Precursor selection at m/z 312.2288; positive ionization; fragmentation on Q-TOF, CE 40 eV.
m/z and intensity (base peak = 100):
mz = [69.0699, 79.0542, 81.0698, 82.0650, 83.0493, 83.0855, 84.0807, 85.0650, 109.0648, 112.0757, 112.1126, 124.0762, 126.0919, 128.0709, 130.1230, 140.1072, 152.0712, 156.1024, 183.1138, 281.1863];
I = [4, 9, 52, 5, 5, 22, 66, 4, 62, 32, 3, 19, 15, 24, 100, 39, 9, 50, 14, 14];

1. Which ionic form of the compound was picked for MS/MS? [M+H]+
2. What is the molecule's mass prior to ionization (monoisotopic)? 311.2209
3. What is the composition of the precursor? C16H30N3O3+
4. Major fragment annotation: 156.1024 C8H14NO2+; 140.1072 C8H14NO+; 130.1230 C7H16NO+; 128.0709 C6H10NO2+; 112.0757 C6H10NO+; 109.0648 C7H9O+; 84.0807 C5H10N+; 81.0698 C6H9+
5. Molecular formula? C16H29N3O3
6. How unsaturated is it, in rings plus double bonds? 4
7. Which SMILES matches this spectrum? CCOCC1CCN(C(=O)NC2CCCCC2C(=O)NC)C1
